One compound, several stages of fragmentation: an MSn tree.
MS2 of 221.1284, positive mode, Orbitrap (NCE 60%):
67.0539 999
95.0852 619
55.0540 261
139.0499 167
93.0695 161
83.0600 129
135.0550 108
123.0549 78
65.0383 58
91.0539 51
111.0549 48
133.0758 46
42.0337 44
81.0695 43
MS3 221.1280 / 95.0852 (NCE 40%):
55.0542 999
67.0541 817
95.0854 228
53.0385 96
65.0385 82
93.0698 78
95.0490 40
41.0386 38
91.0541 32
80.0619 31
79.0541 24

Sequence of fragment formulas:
C12H17N2O2+, minus C5H6N2O2 gives C7H11+
Determine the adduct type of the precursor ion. [M+H]+. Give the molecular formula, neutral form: C12H16N2O2. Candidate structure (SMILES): Cn1cc(C(=O)O)c(C2CC3CCC2C3)n1.
